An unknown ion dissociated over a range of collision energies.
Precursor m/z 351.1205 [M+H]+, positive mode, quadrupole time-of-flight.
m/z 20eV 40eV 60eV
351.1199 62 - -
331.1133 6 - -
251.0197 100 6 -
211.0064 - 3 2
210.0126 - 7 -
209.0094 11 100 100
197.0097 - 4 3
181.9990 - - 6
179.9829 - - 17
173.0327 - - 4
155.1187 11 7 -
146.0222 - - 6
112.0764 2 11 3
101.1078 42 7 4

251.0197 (C9H7ClF3N2O+) rules the low-energy spectrum, and 209.0094 (C7H5ClF3N2+) rules the high-energy one.
1. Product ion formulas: 251.0197 C9H7ClF3N2O+, 209.0094 C7H5ClF3N2+, 179.9829 C6H2ClF3N+, 155.1187 C8H15N2O+, 112.0764 C6H10NO+, 101.1078 C5H13N2+
2. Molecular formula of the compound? C14H18ClF3N4O
3. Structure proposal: O=C(CCNc1ncc(C(F)(F)F)cc1Cl)N1CCCNCC1
